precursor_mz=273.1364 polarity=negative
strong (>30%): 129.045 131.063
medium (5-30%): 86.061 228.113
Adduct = [M-H]-
Neutral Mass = 274.1430
Formula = C14H18N4O2
Fragments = 131.063 C8H7N2-; 129.045 C8H5N2-; 86.061 C4H8NO-
Groups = amide, pyridine
Smiles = CC(C)(CNC(=O)Cc1c[nH]c2ncccc12)C(N)=O
Name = 2,2-dimethyl-3-(2-{1H-pyrrolo[2,3-b]pyridin-3-yl}acetamido)propanamide
Instrument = Bruker timsTOF Pro 2
Collision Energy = 40 eV
Ccs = 159.7
